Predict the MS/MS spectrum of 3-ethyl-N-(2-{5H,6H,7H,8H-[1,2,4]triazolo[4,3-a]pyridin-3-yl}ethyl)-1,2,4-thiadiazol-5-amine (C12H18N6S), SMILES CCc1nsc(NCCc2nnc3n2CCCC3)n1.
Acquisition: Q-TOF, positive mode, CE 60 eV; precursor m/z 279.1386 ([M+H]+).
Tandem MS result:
MAJOR: 150.103 / 108.056 / 109.064 | MODERATE: 122.072 / 135.080 / 88.022 / 142.044 / 82.053 / 87.001 | MINOR: 80.049 / 96.056 / 136.088
Collision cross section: 164.9
